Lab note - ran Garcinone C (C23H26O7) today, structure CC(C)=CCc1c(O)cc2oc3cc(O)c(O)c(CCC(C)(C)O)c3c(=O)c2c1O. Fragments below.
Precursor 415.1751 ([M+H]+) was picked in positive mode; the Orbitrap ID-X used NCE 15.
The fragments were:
- dominant (30-100%): 341.1015 [C19H17O6+] / 397.1642 [C23H25O6+]
- minor (0-5%): 119.0852 / 359.1120 [C19H19O7+]
